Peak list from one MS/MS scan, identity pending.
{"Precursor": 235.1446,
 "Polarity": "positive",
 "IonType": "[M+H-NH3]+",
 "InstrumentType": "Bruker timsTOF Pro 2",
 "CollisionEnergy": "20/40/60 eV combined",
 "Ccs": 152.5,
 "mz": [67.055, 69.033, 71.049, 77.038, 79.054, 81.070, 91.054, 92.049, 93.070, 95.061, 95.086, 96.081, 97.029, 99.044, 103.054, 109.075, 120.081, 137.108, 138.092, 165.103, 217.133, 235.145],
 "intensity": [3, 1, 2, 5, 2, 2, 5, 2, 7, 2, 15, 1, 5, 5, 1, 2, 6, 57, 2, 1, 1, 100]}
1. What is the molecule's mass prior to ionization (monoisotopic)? 251.1634
2. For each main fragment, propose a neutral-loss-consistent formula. 137.108 C8H13N2+, 95.086 C7H11+, 93.070 C7H9+
3. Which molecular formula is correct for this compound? C13H21N3O2
4. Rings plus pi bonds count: 5
5. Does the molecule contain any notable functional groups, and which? primary amine
6. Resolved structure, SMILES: NC1(c2noc(C3CCOC3)n2)CCCCCC1
7. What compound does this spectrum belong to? 1-[5-(oxolan-3-yl)-1,2,4-oxadiazol-3-yl]cycloheptan-1-amine
